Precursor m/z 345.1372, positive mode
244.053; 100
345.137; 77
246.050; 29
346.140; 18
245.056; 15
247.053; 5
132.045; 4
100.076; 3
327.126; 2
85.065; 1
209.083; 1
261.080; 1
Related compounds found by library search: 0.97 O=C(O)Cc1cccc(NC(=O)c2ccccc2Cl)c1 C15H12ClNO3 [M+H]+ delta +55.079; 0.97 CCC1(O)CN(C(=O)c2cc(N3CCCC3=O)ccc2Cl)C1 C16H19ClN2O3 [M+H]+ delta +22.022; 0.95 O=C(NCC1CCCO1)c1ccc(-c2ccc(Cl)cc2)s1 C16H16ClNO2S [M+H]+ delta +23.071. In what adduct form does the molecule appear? [M+H]+. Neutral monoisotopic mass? 344.1292. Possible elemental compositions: C19H21ClN2O2 (+2.2 ppm), C15H14F2N8 (-3.0 ppm), C9H22ClFN8OS (-3.1 ppm), C15H19F3N4S (+4.9 ppm), C15H25N2O3PS (-7.1 ppm); 72 CHNOPSFCl formulas within 10 ppm. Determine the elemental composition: C19H21ClN2O2. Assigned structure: O=C(Nc1cccc(CNC2CCCOC2)c1)c1ccccc1Cl. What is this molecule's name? 2-chloro-N-[3-({[(3R)-oxan-3-yl]amino}methyl)phenyl]benzamide. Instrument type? Bruker timsTOF Pro 2. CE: 20 eV. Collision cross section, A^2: 187.8.
